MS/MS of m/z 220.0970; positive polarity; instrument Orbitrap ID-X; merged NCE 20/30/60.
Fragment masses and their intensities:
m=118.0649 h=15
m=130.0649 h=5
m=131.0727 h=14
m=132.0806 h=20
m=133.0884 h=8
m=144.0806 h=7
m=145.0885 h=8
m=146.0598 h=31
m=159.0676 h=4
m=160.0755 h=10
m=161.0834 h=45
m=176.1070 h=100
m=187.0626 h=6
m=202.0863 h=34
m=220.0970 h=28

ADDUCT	[M+H]+
FORMULA	C12H13NO3
SMILES	COc1ccc2c(c1)c(C(=O)O)c(C)n2C
